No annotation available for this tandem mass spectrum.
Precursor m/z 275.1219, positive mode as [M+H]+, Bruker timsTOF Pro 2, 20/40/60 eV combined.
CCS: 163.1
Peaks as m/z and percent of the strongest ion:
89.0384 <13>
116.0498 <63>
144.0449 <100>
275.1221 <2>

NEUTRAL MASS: 274.1140
PRECURSOR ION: C15H19N2OS+
FRAGMENTS: 144.0449 C9H6NO+; 116.0498 C8H6N+
FORMULA: C15H18N2OS
RDBE: 8
GROUPS: amide, thioether, benzene ring, indole
SMILES: CC1(C)CN(C(=O)c2ccc3[nH]ccc3c2)CCS1
